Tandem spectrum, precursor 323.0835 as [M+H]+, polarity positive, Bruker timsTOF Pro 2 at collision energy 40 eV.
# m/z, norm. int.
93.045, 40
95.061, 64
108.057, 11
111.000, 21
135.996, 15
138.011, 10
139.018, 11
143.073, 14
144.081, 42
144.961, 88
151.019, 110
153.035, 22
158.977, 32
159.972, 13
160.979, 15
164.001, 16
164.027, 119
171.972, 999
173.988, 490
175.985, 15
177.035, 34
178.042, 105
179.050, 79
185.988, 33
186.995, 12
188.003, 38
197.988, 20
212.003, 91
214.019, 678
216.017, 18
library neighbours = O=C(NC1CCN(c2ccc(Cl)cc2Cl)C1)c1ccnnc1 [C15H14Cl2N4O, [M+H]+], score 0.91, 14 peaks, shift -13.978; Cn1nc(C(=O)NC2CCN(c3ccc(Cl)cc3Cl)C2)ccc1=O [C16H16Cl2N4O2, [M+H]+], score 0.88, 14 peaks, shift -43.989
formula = C15H16Cl2N4
fragments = 214.019 C10H10Cl2N+, 173.988 C7H6Cl2N+, 171.972 C7H4Cl2N+
smiles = c1(Cl)ccc(N2CCC(NCc3cncnc3)C2)c(Cl)c1
